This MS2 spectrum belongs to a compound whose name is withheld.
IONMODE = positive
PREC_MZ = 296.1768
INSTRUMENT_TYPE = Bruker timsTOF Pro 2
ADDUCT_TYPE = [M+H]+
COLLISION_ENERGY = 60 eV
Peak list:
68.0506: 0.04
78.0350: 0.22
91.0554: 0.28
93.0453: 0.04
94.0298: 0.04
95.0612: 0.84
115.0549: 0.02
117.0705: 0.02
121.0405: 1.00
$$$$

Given [M+H]+, one obtains M = 296.1768 - 1.0073 = 295.1695 Da.
10 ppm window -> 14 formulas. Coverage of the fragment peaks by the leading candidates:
C15H22FN3O2 -0.3 ppm, 100%
C16H26NO2P -2.0 ppm, 100%
C18H21N3O +3.6 ppm, 100%
Tied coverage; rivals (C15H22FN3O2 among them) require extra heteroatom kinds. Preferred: C18H21N3O, +3.6 ppm, RDBE 10.
Peak-by-peak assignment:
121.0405 C6H5N2O+, loss of C12H17N
95.0612 C5H7N2+, loss of C13H15NO
93.0453 C5H5N2+, loss of C13H17NO
91.0554 C7H7+, loss of C11H15N3O; benzyl/tropylium
78.0350 C5H4N+, loss of C13H18N2O
Answer: C18H21N3O, O=C(Nc1cccnc1)NC(c1ccccc1)C1CCCC1
